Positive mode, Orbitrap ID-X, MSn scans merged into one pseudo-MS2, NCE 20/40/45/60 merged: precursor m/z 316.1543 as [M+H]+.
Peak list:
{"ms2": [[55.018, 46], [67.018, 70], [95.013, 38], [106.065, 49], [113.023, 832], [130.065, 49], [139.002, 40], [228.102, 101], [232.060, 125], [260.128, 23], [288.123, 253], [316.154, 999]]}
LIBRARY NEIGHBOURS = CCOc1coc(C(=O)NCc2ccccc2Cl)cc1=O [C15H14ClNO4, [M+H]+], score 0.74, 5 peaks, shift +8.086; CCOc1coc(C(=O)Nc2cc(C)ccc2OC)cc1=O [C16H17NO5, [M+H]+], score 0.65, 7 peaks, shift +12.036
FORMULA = C18H21NO4
FRAGMENTS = 288.123 C16H18NO4+; 232.060 C12H10NO4+; 228.102 C14H14NO2+; 139.002 C6H3O4+; 130.065 C9H8N+; 113.023 C5H5O3+; 106.065 C7H8N+; 67.018 C4H3O+
SMILES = CCCCc1ccc(NC(=O)c2cc(=O)c(OCC)co2)cc1
